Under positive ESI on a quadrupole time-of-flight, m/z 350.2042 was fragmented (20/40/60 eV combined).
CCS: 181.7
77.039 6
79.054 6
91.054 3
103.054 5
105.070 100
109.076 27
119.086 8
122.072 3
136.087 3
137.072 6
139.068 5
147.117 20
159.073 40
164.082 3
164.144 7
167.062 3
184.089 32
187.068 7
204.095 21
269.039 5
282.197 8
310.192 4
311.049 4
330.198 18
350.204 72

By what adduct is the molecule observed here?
[M+H]+
What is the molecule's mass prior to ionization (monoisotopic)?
349.1966
State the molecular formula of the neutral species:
C19H25F2N3O
Major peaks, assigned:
204.095 C8H12F2N3O+; 184.089 C8H11FN3O+; 159.073 C7H9F2N2+; 147.117 C11H15+; 109.076 C6H9N2+
Informative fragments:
77.039 = phenyl
What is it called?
2-[1-(difluoromethyl)-3,5-dimethyl-1H-pyrazol-4-yl]-N-[2-methyl-2-(3-methylphenyl)propyl]acetamide
What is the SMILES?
Cc1cccc(C(C)(C)CNC(=O)Cc2c(C)nn(C(F)F)c2C)c1
